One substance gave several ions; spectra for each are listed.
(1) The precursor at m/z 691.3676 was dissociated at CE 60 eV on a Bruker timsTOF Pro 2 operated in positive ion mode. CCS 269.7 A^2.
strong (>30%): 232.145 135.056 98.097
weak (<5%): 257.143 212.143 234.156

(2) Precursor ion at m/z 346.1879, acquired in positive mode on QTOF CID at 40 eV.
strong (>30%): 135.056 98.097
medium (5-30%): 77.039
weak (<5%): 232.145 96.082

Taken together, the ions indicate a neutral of 345.1802 from 691.3676 as [2M+H]+; 345.1806 from 346.1879 as [M+H]+.
{"formula": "C17H23N5O3", "fragments": "from the [2M+H]+ precursor, 232.145 C13H18N3O+; 135.056 C7H7N2O+; 98.097 C6H12N+", "smiles": "C(=O)(c1cc(C2CC2)[nH]n1)N1CCCCCC1c1noc(COC)n1"}
